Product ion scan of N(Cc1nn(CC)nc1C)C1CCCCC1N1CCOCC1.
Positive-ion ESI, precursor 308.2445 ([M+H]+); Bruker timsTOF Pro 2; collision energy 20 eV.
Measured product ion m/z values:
(308.2450, 62) (C16H30N5O+), (221.1765, 100) (C12H21N4+), (168.1391, 34) (C10H18NO+), (124.0874, 17) (C6H10N3+)
Ion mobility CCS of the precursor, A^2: 170.1
